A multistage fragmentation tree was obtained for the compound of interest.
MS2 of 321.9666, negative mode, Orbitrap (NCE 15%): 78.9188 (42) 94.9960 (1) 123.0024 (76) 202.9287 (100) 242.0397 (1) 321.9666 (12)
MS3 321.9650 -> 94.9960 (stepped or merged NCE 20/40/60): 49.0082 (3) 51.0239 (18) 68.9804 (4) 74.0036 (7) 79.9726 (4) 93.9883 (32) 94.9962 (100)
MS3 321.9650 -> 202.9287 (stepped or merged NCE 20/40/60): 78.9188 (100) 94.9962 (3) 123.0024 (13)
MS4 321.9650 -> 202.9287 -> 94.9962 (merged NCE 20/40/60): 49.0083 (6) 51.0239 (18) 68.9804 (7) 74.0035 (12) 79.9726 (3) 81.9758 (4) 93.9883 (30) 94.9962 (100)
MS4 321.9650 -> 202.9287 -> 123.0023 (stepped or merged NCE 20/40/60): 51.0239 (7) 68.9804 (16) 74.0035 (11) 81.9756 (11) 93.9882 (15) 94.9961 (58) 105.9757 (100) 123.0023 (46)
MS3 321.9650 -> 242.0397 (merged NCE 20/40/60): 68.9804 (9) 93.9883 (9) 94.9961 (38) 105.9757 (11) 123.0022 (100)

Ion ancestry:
C12H9BrN3OS- -(C7H6BrN3O)-> C5H3S-
C12H9BrN3OS- -(C7H5NO)-> C5H4BrN2S- -(BrHN2)-> C5H3S-
C12H9BrN3OS- -(C7H5NO)-> C5H4BrN2S- -(BrH)-> C5H3N2S-
C12H9BrN3OS- -(BrH)-> C12H8N3OS-
1. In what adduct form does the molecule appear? [M-H]-
2. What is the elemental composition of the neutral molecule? C12H10BrN3OS
3. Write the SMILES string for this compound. O=C(NN=Cc1ccc(Br)s1)Nc1ccccc1
4. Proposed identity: 5-bromo-2-thiophenecarbaldehyde N-phenylsemicarbazone
